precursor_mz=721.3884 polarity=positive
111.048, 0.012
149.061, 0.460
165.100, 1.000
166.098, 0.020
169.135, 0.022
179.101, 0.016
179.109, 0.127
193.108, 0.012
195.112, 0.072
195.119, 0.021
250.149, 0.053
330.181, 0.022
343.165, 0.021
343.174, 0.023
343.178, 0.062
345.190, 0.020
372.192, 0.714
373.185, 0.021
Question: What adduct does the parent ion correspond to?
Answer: [2M+Na]+
Question: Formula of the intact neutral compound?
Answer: C18H27N3O4
Question: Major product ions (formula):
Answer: 195.112 C10H15N2O2+, 165.100 C7H14N2NaO+, 149.061 C9H9O2+
Question: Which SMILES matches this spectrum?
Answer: CCCc1c(C(=O)N2CCCN(C(C)=O)CC2)[nH]c(C)c1C(=O)OC
Question: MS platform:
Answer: Bruker timsTOF Pro 2
Question: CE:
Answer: 60 eV
Question: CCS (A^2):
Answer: 264.5
